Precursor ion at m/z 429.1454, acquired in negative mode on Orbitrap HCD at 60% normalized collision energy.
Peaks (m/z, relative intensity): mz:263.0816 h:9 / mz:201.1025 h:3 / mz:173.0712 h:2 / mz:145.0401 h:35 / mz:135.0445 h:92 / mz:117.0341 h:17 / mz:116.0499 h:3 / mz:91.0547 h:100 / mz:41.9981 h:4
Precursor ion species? [M+HCOO]-. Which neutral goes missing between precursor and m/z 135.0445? C14H15FN2O4. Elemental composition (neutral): C21H21FN2O4. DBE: 12. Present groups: carboxylic acid, amide, benzene ring, piperidine, aryl fluoride. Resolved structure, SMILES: O=C(Cc1cccc(C(=O)O)c1)NC1CCN(C(=O)c2ccccc2F)CC1.
